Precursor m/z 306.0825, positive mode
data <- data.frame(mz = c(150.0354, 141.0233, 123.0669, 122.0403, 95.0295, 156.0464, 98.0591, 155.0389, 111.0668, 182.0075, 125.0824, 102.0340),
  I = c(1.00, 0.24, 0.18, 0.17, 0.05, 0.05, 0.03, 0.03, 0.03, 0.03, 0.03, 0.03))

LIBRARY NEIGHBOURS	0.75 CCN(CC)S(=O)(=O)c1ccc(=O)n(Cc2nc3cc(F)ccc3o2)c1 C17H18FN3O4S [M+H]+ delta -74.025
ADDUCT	[M+H]+
FORMULA	C13H12FN5OS
SMILES	Nc1nnc(SCc2nc3cc(F)ccc3o2)n1C1CC1
INSTRUMENT	Bruker timsTOF Pro 2
COLLISION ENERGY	40 eV
CCS	166.6
